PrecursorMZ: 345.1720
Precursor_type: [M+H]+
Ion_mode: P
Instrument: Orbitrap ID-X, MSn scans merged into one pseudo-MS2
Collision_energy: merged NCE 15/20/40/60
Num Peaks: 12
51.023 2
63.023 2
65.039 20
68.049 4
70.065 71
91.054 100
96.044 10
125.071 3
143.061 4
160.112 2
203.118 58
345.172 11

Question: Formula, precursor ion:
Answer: C18H22FN4O2+
Question: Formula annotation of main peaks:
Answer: 203.118 C12H15N2O+, 91.054 C7H7+, 70.065 C4H8N+
Question: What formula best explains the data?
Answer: C18H21FN4O2
Question: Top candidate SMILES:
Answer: CCc1ncnc(OC2CCN(C(=O)NCc3ccccc3)C2)c1F
